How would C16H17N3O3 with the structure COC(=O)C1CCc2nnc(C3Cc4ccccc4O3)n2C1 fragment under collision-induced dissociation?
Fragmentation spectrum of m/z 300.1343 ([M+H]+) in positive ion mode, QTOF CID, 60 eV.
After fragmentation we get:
78.034 24
81.045 11
91.054 100
95.061 22
116.050 13
118.042 15
118.066 15
119.052 10
120.056 9
122.072 45
128.050 9
131.049 14
146.061 26
170.061 11
183.080 9
240.114 10
Ion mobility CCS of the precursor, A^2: 168.5
